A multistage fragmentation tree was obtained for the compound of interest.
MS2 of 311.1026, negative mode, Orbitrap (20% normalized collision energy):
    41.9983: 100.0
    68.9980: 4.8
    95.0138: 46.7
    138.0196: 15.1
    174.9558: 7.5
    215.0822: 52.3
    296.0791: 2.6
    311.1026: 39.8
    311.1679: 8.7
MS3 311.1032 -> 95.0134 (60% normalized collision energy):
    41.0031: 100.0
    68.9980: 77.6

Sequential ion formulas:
C17H15N2O4- -(C12H12N2O2)-> C5H3O2-
Adduct: [M-H]-
Formula: C17H16N2O4
Class: Indoles
Name: Piromelatine
Smiles: COc1ccc2[nH]cc(CCNC(=O)c3cc(=O)cco3)c2c1
